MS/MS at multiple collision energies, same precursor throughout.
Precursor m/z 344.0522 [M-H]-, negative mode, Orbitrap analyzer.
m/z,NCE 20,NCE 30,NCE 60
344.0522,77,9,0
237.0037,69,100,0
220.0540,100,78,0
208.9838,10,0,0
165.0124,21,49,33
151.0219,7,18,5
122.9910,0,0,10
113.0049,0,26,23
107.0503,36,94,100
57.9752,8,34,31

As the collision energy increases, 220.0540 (C10H10N3OS-) gives way to 107.0503 (C7H7O-) as the dominant ion.
formula	C16H15N3O2S2
smiles	Cc1ccc(OCc2nnc(NC(=O)Cc3cccs3)s2)cc1
